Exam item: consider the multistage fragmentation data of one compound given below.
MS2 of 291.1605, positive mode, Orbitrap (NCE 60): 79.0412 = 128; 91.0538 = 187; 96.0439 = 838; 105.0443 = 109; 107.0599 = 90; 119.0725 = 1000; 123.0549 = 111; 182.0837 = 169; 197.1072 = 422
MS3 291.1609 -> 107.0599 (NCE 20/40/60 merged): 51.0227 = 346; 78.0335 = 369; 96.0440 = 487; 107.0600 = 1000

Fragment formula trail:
C18H19N4+ -(C12H12N2)-> C6H7N2+
Question: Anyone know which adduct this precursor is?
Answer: [M+H]+
Question: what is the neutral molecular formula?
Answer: C18H18N4
Question: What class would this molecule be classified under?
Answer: Benzene and substituted derivatives / Benzylamines
Question: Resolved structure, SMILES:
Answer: c1ccc(NCc2ccc(CNc3ccccn3)cc2)nc1
